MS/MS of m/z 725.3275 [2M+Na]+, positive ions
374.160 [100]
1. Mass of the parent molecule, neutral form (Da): 351.1695
2. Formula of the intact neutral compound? C19H21N5O2
3. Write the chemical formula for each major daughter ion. 374.160 C19H21N5NaO2+
4. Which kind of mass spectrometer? Bruker timsTOF Pro 2
5. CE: 20 eV
6. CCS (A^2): 267.1
